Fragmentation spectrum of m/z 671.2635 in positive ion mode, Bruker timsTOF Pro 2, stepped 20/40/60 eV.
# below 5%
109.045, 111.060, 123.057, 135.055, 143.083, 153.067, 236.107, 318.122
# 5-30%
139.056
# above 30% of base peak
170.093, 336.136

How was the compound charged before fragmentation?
[2M+H]+
Exact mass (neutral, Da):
335.1281
Molecular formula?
C16H18FN3O4
Main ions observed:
336.136 C16H19FN3O4+; 170.093 C7H12N3O2+; 139.056 C8H8FO+
Q: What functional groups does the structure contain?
amide; methoxy; benzene ring; pyrazole; aryl fluoride
SMILES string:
COc1ccc(F)cc1CC(=O)NC1COCC1Oc1cn[nH]c1
